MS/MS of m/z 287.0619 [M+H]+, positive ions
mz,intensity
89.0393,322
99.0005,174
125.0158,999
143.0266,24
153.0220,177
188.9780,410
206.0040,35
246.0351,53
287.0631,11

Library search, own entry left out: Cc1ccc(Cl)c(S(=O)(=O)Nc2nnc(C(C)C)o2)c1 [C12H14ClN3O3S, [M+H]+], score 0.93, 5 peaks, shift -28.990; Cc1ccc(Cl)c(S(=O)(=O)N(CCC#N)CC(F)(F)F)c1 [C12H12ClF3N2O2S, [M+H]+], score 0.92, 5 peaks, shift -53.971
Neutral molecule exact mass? 286.0543
Determine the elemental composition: C12H15ClN2O2S
Assigned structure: CCC(CC#N)NS(=O)(=O)c1cc(C)ccc1Cl
Identify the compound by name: 2-chloro-N-(1-cyanobutan-2-yl)-5-methylbenzene-1-sulfonamide
Which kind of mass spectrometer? Bruker timsTOF Pro 2
Collision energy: stepped 20/40/60 eV
Collision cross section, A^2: 157.8
